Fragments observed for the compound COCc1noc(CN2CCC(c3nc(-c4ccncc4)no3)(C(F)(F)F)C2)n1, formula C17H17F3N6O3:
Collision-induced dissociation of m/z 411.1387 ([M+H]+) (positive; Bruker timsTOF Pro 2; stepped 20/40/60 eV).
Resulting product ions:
- mid-size peaks [5-30%]: 105.046 121.040 150.053 242.055 256.070
- big peaks [above 30% of base peak]: 132.056 297.096 411.140
